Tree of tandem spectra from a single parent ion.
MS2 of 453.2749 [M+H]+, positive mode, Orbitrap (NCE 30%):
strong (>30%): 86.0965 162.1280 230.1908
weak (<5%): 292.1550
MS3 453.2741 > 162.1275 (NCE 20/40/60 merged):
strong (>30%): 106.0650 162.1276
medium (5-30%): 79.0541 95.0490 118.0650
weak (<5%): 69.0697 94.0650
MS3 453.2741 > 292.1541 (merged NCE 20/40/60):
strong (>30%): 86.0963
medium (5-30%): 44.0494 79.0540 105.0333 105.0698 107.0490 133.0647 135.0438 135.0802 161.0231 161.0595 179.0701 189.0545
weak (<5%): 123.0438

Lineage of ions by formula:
C27H37N2O4+ -(C16H21NO4)-> C11H16N+
C27H37N2O4+ -(C11H15N)-> C16H22NO4+
{"formula": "C27H36N2O4", "smiles": "CCOc1cc(CC(=O)NC(CC(C)C)c2ccccc2N2CCCCC2)ccc1C(=O)O", "name": "Repaglinide", "reported_from": "Salvia regla"}
